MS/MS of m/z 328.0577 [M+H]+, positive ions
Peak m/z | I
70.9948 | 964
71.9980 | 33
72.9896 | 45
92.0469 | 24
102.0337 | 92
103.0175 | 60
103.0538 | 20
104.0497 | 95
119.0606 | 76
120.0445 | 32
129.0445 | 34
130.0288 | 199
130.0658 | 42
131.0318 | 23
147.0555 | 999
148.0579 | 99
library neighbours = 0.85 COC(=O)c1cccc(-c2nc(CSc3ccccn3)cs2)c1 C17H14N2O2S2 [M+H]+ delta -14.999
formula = C16H13N3OS2
fragments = 120.0445 C7H6NO+, 104.0497 C7H6N+, 103.0175 C7H3O+, 102.0337 C7H4N+
smiles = NC(=O)c1ccc(-c2nc(CSc3ccccn3)cs2)cc1
instrument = Bruker timsTOF Pro 2
collision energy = 60 eV
ccs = 175.8
